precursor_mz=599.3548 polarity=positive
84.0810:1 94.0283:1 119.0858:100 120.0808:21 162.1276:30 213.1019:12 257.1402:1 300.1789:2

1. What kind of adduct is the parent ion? [2M+H]+
2. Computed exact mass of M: 299.1746
3. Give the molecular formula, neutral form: C16H21N5O
4. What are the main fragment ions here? 162.1276 C11H16N+, 119.0858 C9H11+
5. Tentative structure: Cc1ccc(C)c(CN(C)Cc2nnc3n2CCNC3=O)c1
6. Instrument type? Bruker timsTOF Pro 2
7. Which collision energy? 60 eV
8. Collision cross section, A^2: 236.0
